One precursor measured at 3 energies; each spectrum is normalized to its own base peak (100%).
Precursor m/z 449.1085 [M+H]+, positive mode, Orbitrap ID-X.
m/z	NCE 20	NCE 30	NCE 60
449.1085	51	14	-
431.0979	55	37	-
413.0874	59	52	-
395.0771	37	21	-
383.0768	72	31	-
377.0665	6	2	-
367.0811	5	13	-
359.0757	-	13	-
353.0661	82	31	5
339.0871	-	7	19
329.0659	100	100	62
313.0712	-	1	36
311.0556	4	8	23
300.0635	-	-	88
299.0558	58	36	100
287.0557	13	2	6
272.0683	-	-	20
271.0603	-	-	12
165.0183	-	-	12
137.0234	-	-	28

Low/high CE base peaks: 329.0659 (C17H13O7+) / 299.0558 (C16H11O6+).
1. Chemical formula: C21H20O11
2. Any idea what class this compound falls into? Flavonoid glycosides
3. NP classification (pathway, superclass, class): Shikimates and Phenylpropanoids > Flavonoids > Flavones
4. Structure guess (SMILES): O=c1cc(-c2ccc(O)c(O)c2)oc2c(C3OC(CO)C(O)C(O)C3O)c(O)cc(O)c12
5. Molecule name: Orientin
